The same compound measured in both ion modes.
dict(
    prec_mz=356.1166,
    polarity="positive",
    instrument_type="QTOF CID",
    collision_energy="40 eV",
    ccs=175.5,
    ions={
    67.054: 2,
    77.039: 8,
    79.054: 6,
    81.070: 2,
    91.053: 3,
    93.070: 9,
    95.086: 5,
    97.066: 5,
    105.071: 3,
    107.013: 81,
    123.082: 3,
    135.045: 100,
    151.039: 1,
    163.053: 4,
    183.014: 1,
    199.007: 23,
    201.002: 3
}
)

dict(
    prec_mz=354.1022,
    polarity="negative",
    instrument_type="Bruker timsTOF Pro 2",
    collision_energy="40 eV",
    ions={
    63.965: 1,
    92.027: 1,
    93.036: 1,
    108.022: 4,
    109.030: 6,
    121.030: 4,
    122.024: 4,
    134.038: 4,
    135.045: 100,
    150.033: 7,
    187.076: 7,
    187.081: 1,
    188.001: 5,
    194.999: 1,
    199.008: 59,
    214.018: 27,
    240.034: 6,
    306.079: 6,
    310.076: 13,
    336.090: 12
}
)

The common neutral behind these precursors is 355.1093 from 356.1166 as [M+H]+, 355.1095 from 354.1022 as [M-H]-.
FORMULA	C16H21NO6S
FRAGMENTS	from the [M-H]- precursor, 336.090 C16H18NO5S-, 310.076 C14H16NO5S-, 214.018 C8H8NO4S-, 199.008 C8H7O4S-, 135.045 C8H7O2-
SMILES	O=S(=O)(NC1CC(O)C12CCOCC2)c1cccc2c1OCCO2
NAME	N-[(1R,3R)-3-hydroxy-7-oxaspiro[3.5]nonan-1-yl]-2,3-dihydro-1,4-benzodioxine-5-sulfonamide
